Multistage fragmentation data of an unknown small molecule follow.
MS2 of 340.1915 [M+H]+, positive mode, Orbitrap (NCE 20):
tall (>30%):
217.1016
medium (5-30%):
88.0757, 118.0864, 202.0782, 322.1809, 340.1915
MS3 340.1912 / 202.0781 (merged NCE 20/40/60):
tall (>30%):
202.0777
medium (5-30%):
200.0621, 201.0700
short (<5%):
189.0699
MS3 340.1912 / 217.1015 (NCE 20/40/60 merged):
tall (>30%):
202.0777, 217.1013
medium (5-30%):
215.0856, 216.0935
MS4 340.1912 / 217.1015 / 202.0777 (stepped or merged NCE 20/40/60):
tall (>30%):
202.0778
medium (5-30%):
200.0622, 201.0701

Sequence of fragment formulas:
C21H26NO3+, minus C5H16NO3 gives C16H10+
C21H26NO3+, minus C4H13NO3 gives C17H13+, minus CH3 gives C16H10+
Question: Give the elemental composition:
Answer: C21H25NO3
Question: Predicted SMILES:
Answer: OCCN(CC#CCC(O)(c1ccccc1)c1ccccc1)CCO
